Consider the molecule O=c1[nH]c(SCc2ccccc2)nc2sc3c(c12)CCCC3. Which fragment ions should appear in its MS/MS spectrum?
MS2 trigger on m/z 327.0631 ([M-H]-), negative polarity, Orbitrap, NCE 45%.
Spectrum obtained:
moz=41.9980; height=94; label=CNO-
moz=57.9751; height=100
moz=205.0433; height=78; label=C10H9N2OS-
moz=236.0072; height=16; label=C10H8N2OS2-
moz=293.0746; height=69
moz=294.0829; height=31
moz=327.0623; height=46; label=C17H15N2OS2-
